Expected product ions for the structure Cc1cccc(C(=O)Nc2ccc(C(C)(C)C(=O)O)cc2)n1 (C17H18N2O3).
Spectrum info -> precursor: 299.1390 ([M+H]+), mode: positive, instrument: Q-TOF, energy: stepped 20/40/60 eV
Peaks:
65.040|0.056 91.055|0.049 92.050|1.000(C6H6N+) 106.066|0.048 115.055|0.058(C9H7+) 117.070|0.049(C9H9+) 118.077|0.067(C9H10+) 120.045|0.157(C7H6NO+) 134.097|0.396(C9H12N+) 253.135|0.045(C16H17N2O+) 281.130|0.612(C17H17N2O2+) 299.140|0.773(C17H19N2O3+)
